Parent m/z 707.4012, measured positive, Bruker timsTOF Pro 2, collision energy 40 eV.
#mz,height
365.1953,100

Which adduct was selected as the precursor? [2M+Na]+
Calculate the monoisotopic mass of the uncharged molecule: 342.2056
What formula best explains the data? C19H26N4O2
Number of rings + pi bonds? 9
